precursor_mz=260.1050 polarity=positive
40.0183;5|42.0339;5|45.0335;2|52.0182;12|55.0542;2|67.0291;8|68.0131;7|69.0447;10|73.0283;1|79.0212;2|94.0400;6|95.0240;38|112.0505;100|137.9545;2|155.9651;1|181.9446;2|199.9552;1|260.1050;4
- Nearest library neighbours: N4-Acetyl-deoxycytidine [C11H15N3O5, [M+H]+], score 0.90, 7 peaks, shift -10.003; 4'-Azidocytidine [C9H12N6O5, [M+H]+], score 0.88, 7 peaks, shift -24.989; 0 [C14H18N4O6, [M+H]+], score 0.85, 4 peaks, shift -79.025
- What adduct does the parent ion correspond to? [M+H]+
- Monoisotopic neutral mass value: 259.0968
- Write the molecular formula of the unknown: C10H14FN3O4
- What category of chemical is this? Nucleosides, nucleotides, and analogues > Pyrimidine nucleosides > Pyrimidine 2-deoxyribonucleosides
- What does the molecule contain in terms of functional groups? alcohol; pyrimidine
- Predicted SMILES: CC1(F)C(O)C(CO)OC1n1ccc(N)nc1=O
- Instrument: Orbitrap ID-X, MSn scans merged into one pseudo-MS2
- CE: merged NCE 15/20/40/60
